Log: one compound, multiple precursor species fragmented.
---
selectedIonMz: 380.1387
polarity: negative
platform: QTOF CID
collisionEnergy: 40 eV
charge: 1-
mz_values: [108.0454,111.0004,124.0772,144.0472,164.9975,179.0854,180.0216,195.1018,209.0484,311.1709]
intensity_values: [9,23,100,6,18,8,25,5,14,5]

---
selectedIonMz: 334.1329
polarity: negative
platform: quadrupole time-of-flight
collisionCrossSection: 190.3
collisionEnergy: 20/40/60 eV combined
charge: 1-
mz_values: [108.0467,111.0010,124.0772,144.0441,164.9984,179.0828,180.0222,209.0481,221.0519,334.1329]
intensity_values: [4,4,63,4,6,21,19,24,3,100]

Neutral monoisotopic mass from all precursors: 335.1405 from 380.1387 as [M+HCOO]-; 335.1402 from 334.1329 as [M-H]-.
formula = C17H22ClN3O2
fragments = from the [M+HCOO]- precursor, 209.0484 C10H10ClN2O-; 180.0216 C9H7ClNO-; 124.0772 C7H10NO-; 111.0004 C6H4Cl-; 108.0454 C6H6NO-
smiles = CC(NC(=O)NCc1nc(C(C)(C)C)co1)c1ccc(Cl)cc1
